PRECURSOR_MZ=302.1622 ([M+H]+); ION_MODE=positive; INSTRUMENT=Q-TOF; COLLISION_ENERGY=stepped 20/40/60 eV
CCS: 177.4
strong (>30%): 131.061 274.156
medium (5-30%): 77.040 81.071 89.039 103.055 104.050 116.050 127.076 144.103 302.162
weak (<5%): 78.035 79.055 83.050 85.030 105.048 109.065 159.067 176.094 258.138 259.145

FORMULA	C15H19N5O2
SMILES	O=C(CC1CCCOC1)NCc1ccc(-c2nnn[nH]2)cc1
